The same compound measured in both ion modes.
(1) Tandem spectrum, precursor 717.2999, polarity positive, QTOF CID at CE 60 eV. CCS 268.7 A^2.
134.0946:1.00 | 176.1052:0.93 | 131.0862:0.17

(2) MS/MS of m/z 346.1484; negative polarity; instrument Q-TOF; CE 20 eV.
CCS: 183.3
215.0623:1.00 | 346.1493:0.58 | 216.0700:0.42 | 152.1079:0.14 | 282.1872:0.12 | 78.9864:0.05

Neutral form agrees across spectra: 347.1553 from 717.2999 as [2M+Na]+, 347.1557 from 346.1484 as [M-H]-.
Which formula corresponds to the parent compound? C19H25NO3S
Annotate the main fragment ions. from the [2M+Na]+ precursor, 176.1052 C9H15NNaO+; 134.0946 C7H13NNa+; 131.0862 C10H11+
Proposed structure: O=C(CS(=O)(=O)C1CCCc2ccccc21)NC(C1CC1)C1CC1
